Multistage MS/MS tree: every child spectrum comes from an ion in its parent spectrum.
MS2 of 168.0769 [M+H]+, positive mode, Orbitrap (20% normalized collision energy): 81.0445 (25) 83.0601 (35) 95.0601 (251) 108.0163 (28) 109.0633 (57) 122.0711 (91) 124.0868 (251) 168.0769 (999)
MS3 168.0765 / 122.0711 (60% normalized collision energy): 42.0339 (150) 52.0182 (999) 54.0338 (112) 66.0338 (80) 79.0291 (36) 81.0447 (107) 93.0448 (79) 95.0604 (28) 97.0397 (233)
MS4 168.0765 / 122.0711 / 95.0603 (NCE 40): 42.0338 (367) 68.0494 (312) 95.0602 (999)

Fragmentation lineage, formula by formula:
C7H10N3O2+, minus CH2O2 gives C6H8N3+, minus CHN gives C5H7N2+
MolecularFormula:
C7H9N3O2
Putative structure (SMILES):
CN(CC(=O)O)c1cnccn1
